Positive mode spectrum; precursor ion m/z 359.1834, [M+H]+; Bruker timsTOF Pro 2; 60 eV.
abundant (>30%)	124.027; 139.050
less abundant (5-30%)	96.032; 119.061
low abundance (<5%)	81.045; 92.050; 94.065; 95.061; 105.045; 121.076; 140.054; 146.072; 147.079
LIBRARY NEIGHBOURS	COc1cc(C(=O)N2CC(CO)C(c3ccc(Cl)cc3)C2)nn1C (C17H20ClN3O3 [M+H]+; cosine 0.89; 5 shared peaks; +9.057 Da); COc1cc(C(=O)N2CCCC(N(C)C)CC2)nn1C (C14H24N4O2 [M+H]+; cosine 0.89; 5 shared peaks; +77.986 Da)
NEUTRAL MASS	358.1753
FORMULA	C17H22N6O3
PRECURSOR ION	C17H23N6O3+
SMILES	n1(C)nc(C(=O)NC2CC(=O)N(C3CC3)C2c2ccnn2C)cc1OC
